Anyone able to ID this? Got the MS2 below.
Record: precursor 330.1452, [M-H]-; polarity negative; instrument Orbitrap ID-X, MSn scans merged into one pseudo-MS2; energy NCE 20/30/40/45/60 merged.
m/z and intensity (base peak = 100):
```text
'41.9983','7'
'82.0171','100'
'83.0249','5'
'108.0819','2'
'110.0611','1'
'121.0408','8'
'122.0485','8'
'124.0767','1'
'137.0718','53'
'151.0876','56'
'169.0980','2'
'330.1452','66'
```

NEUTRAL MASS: 331.1532
PRECURSOR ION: C17H20N3O4-
FRAGMENTS: 151.0876 C8H11N2O-, 137.0718 C7H9N2O-, 122.0485 C6H6N2O-
DIAGNOSTIC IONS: 41.9983 = cyanate
FORMULA: C17H21N3O4
RDBE: 9
GROUPS: amide; methoxy; benzene ring; pyrimidine
SMILES: COc1cc(NC(=O)Cn2cnc(C(C)C)cc2=O)cc(OC)c1
